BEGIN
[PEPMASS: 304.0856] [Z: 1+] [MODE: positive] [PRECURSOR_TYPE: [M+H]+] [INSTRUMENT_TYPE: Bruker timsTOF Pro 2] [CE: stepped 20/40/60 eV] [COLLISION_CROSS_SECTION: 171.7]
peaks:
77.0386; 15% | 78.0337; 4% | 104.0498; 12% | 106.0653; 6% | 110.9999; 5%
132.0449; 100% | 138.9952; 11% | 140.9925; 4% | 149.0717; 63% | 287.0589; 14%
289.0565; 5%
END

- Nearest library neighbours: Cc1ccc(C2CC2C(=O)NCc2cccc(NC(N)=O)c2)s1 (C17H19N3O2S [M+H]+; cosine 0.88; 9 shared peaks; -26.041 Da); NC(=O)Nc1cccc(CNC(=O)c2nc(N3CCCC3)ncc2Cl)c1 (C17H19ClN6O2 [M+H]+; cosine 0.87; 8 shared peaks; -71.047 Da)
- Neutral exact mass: 303.0775
- Formulas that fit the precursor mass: C15H14ClN3O2 (+2.9 ppm), C8H16F2N3O5P (-4.1 ppm), C8H10F5N5O2 (+9.4 ppm); 49 CHNOPSFCl formulas within 10 ppm
- Formula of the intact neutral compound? C15H14ClN3O2
- Any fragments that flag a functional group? 77.0386 = phenyl
- What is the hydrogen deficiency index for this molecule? 10
- Tentative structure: NC(=O)Nc1cccc(CNC(=O)c2ccc(Cl)cc2)c1
